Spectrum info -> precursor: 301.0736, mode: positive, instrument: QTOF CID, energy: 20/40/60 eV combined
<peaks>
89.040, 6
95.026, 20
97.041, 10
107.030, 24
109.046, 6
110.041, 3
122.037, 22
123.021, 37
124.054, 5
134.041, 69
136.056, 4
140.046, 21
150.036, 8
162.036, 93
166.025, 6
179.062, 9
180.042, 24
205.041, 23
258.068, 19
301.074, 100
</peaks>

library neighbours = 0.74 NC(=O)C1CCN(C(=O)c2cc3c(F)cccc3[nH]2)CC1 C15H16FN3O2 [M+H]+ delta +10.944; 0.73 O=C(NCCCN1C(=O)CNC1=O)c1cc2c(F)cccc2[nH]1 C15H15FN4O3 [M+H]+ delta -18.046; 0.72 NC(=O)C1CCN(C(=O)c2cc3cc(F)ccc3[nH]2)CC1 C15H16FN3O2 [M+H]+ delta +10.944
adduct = [M+H]+
neutral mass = 300.0659
candidate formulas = C7H15ClFN6O2P (-1.1 ppm), C14H9FN4O3 (+1.5 ppm), C12H11F3N4S (+2.2 ppm), C11H13ClF4N2O (+3.6 ppm), C12H8F4N4O (+9.7 ppm); 54 CHNOPSFCl formulas within 10 ppm
formula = C14H9FN4O3
diagnostic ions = 109.046 = fluorobenzyl
groups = amide; benzene ring; aryl fluoride
smiles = O=C(Nc1cc(-c2ccccc2F)no1)c1ccc(=O)[nH]n1
name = N-[3-(2-fluorophenyl)-1,2-oxazol-5-yl]-6-oxo-1,6-dihydropyridazine-3-carboxamide
